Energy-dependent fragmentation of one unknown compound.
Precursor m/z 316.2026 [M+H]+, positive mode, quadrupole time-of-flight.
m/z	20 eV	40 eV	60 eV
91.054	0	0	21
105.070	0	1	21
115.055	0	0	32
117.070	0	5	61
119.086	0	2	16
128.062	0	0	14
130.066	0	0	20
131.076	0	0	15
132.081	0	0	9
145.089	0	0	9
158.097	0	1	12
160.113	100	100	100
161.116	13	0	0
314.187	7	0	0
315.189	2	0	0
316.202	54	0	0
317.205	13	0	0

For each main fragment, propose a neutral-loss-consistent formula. 160.113 C11H14N+, 158.097 C11H12N+, 130.066 C9H8N+, 128.062 C10H8+, 119.086 C9H11+, 117.070 C9H9+, 115.055 C9H7+, 105.070 C8H9+. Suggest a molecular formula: C18H25N3O2. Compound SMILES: CC(C(=O)N1CCC(C(N)=O)CC1)N1CCc2ccccc2C1.
